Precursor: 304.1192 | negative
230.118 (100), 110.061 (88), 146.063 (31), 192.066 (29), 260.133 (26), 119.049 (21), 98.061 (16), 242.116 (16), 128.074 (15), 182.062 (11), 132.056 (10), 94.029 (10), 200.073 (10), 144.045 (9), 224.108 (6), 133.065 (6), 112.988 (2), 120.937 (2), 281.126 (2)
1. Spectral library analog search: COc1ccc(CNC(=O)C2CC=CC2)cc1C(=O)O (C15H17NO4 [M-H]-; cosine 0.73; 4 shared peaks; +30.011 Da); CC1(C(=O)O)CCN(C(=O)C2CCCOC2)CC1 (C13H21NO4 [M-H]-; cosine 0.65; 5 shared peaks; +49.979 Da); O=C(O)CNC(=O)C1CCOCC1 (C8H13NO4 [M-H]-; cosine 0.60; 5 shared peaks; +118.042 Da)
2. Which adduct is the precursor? [M-H]-
3. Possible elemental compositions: C16H19NO5 (+0.5 ppm), C11H19F4NO4 (+4.8 ppm), C14H24FNOS2 (-6.1 ppm), C14H16FN5O2 (-7.6 ppm); 31 CHNOPSFCl formulas within 10 ppm
4. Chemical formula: C16H19NO5
5. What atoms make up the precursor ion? C16H18NO5-
6. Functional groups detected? carboxylic acid, amide, benzene ring
7. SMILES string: O=C(CC1CCCO1)NC(C(=O)O)c1ccc2c(c1)CCO2
8. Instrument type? Bruker timsTOF Pro 2
9. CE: 40 eV
10. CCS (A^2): 191.3
